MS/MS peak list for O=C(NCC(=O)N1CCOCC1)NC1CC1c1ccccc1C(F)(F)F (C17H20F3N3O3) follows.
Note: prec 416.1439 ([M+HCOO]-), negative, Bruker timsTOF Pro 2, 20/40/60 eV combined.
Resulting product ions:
peak_mz       norm. int.
===========================
133.0451      9
140.0503      6
145.0268      11
160.0564      7
169.0615      49
200.0692      10
283.0705      16
370.1391      100
CCS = 195.2
